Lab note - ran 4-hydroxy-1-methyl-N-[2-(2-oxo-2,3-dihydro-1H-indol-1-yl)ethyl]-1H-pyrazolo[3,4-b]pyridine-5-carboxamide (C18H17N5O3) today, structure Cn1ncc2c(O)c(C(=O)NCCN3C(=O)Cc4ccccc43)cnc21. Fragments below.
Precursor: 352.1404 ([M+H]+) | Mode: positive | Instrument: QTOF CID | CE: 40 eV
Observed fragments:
91.055 3 C7H7+
117.058 3 C8H7N+
132.082 36 C9H10N+
148.051 4 C7H6N3O+
160.076 100 C10H10NO+
175.062 2 C8H7N4O+
176.047 89 C8H6N3O2+
177.103 5 C10H13N2O+
219.089 2 C10H11N4O2+
